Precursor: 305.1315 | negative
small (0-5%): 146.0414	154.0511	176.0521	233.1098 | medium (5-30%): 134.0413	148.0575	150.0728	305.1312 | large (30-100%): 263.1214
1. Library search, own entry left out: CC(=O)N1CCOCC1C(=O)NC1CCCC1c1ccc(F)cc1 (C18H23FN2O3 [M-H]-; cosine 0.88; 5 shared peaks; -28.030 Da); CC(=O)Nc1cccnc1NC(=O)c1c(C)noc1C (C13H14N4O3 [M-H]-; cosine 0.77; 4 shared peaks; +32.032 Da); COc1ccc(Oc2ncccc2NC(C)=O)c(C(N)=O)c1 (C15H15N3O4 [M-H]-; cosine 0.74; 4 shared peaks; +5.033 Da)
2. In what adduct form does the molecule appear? [M-H]-
3. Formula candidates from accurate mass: C9H19FN8OS (+0.4 ppm), C16H19FN2O3 (+2.6 ppm), C13H23ClF4O (+4.6 ppm), C11H22N4O4S (+8.5 ppm); 33 CHNOPSFCl formulas within 10 ppm
4. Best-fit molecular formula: C16H19FN2O3
5. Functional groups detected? amide, benzene ring, morpholine, aryl fluoride
6. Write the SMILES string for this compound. CC(=O)N1CCOCC1C(=O)Nc1ccc(C2CC2)c(F)c1
7. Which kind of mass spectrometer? Bruker timsTOF Pro 2
8. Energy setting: stepped 20/40/60 eV
9. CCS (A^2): 169.8
